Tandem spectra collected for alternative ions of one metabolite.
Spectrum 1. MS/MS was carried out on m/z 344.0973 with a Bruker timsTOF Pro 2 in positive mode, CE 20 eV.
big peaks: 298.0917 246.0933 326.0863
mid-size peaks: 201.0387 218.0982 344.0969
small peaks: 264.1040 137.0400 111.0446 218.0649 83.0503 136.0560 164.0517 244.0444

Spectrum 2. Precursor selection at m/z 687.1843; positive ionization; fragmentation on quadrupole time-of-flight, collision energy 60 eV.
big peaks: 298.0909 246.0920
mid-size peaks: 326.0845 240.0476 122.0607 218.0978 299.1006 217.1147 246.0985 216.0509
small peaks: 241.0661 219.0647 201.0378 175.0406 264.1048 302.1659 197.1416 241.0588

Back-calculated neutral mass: 343.0900 from 344.0973 as [M+H]+, 343.0885 from 687.1843 as [2M+H]+.
Empirical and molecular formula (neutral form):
C15H18FNO5S
Fragment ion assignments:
from the [2M+H]+ precursor, 298.0909 C14H17FNO3S+; 264.1048 C14H18NO2S+; 246.0920 C14H13FNO2+; 218.0978 C13H13FNO+; 201.0378 C9H10FO2S+
Write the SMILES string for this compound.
CS(=O)(=O)Cc1ccc(F)cc1CNC(=O)C1(C(=O)O)CCC1
